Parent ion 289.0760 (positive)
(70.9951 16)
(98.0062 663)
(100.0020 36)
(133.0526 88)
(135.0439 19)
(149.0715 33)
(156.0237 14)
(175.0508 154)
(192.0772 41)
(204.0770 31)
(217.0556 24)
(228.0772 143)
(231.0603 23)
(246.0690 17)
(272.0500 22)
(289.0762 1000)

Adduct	[M+H]+
Candidate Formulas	C13H12N4O2S (+2.2 ppm), C9H12N4O7 (-6.5 ppm), C12H17Cl2F3 (+9.7 ppm); 50 CHNOPSFCl formulas within 10 ppm
Formula	C13H12N4O2S
Fragments	192.0772 C9H10N3O2+; 175.0508 C9H7N2O2+; 98.0062 C4H4NS+
Smiles	COc1ccc(-c2nnc(NCc3cscn3)o2)cc1
Name	5-(4-methoxyphenyl)-N-[(1,3-thiazol-4-yl)methyl]-1,3,4-oxadiazol-2-amine
Instrument	Bruker timsTOF Pro 2
Collision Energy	20 eV
Ccs	164.1
